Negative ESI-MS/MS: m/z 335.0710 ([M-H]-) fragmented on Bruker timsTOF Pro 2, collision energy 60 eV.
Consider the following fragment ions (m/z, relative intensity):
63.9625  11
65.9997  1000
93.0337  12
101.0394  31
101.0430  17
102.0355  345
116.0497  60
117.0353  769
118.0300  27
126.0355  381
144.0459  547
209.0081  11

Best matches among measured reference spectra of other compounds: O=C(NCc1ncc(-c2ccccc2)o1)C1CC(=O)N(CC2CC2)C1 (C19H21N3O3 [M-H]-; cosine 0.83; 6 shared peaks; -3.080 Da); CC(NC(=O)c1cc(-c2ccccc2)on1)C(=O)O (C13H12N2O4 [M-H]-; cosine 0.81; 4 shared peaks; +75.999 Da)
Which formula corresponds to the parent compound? C15H16N2O5S
Exercise: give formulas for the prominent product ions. 144.0459 C9H6NO-, 126.0355 C9H4N-, 65.9997 C3NO-
SMILES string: O=C(O)C1CCCCN1S(=O)(=O)c1ccccc1-c1ccno1
